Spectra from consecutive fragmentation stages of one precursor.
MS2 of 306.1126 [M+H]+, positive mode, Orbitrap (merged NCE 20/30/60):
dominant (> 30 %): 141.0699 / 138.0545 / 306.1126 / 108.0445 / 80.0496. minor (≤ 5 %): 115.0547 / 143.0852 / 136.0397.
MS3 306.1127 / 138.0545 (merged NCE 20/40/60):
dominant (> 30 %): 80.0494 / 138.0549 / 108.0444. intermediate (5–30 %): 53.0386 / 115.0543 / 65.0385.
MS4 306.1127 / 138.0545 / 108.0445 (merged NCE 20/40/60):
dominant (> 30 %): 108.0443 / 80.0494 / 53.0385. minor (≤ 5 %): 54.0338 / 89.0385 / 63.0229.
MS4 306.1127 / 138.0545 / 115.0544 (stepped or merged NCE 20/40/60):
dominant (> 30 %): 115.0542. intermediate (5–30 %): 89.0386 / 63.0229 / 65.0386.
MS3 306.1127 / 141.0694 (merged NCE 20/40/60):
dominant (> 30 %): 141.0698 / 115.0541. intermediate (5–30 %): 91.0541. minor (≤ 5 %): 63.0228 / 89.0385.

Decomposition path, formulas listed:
C19H16NO3+, minus C12H8O gives C7H8NO2+, minus CH2O gives C6H6NO+
C19H16NO3+, minus C8H7NO3 gives C11H9+
1. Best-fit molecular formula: C19H15NO3
2. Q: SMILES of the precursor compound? O=C(Cc1ccc2ccccc2c1)Nc1ccc2c(c1)OCO2
3. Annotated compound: N-(1,3-benzodioxol-5-yl)-2-(2-naphthyl)acetamide
